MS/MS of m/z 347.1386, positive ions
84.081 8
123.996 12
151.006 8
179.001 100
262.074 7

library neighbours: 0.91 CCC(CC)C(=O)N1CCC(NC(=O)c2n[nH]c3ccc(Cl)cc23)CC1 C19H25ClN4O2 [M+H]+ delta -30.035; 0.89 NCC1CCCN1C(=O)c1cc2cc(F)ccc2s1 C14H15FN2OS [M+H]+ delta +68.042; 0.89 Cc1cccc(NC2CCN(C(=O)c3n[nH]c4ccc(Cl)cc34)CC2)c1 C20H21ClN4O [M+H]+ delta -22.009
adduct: [M+H]+
neutral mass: 346.1309
candidate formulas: C16H19ClN6O (+1.3 ppm), C12H25F2N2O3PS (+6.3 ppm), C10H24Cl2N6O3 (+7.6 ppm); 78 CHNOPSFCl formulas within 10 ppm
formula: C16H19ClN6O
fragments: 84.081 C5H10N+
smiles: C(C1CCCN1)N(C(=O)c1ccc(-n2cnnn2)cc1Cl)C1CC1
instrument: Bruker timsTOF Pro 2
collision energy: 40 eV
ccs: 185.8
